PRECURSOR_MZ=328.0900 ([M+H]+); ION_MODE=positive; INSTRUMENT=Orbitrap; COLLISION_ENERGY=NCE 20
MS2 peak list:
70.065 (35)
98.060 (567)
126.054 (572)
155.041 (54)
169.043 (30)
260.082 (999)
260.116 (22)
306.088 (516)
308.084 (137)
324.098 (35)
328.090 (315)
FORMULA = C14H12F3N3O3
SMILES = O=C1CC(c2nc(-c3cc(OC(F)F)ccc3F)no2)CCN1
